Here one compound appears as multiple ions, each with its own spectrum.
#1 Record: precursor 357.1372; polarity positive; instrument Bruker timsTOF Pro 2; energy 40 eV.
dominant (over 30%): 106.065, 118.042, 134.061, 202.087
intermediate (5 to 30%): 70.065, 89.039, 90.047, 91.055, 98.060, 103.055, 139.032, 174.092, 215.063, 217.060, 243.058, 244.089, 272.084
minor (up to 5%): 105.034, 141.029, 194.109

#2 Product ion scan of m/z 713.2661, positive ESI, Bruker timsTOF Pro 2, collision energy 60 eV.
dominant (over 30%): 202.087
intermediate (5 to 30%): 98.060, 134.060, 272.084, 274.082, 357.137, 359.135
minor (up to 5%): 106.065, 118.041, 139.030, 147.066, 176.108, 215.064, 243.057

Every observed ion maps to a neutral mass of 356.1299 from 357.1372 as [M+H]+, 356.1294 from 713.2661 as [2M+H]+.
Molecular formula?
C20H21ClN2O2
Annotate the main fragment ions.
from the [2M+H]+ precursor, 357.137 C20H22ClN2O2+, 272.084 C16H15ClNO+, 202.087 C12H12NO2+, 134.060 C8H8NO+, 98.060 C5H8NO+
Assigned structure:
O=C(NCCc1cccc(Cl)c1)c1ccc(CN2CCCC2=O)cc1
